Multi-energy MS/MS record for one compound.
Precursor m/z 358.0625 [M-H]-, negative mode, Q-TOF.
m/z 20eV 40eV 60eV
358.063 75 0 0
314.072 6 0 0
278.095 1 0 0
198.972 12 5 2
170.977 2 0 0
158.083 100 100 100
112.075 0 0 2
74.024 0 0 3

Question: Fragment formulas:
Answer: 198.972 C9H5Cl2O-, 158.083 C7H12NO3-
Question: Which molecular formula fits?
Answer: C16H19Cl2NO4
Question: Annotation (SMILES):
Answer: O=C(O)CN(C(=O)CCc1cccc(Cl)c1Cl)C1CCOCC1
